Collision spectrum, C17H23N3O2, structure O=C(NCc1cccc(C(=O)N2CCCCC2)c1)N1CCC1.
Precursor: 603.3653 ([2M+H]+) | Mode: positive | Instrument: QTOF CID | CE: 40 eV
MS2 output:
mass       RA         Annotation
================================
217.0966   25         C12H13N2O2+
245.1280   7          C14H17N2O2+
302.1864   100        C17H24N3O2+
Ion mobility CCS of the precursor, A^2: 237.2
